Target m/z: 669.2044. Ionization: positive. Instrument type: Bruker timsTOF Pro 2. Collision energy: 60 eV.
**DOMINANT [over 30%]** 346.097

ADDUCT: [2M+Na]+
FORMULA: C18H14FN3O2
